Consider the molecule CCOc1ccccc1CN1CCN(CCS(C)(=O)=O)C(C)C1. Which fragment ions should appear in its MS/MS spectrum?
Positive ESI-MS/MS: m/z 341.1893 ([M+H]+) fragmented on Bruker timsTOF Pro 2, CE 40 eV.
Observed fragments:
#M/Z, Rel. Int.
79.0549, 3
91.0552, 74
98.0845, 3
105.0704, 3
107.0499, 17
107.0864, 23
115.0556, 3
117.0705, 7
135.0812, 100
